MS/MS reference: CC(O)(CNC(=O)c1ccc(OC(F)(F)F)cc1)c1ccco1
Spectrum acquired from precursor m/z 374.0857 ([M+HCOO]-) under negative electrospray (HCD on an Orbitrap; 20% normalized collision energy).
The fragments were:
m_z = 44.9976; height = 5.4
m_z = 260.0528; height = 30.2
m_z = 328.0791; height = 100.0
